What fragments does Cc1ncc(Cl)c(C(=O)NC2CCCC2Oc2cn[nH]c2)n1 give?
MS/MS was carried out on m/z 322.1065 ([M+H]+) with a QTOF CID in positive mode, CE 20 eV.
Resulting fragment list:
[127.006,4%]
[151.087,7%]
[155.001,4%]
[172.028,16%]
[210.080,100%]
[220.064,11%]
[238.075,42%]
[322.107,27%]
